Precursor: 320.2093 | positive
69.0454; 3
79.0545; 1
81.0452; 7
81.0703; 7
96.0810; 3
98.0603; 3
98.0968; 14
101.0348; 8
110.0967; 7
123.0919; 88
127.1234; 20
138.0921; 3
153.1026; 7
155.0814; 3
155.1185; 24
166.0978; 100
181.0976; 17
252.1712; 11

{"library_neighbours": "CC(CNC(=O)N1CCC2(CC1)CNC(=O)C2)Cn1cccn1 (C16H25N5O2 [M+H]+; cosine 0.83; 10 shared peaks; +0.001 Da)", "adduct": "[M+H]+", "formula": "C16H25N5O2", "precursor_ion": "C16H26N5O2+", "fragments": "166.0978 C8H12N3O+, 155.1185 C8H15N2O+, 123.0919 C7H11N2+", "groups": "lactam; urea; piperazine; pyrazole", "name": "N-[2-methyl-3-(1H-pyrazol-1-yl)propyl]-3-oxo-decahydroquinoxaline-1-carboxamide", "smiles": "CC(CNC(=O)N1CC(=O)NC2CCCCC21)Cn1cccn1", "instrument": "Bruker timsTOF Pro 2", "collision_energy": "40 eV"}
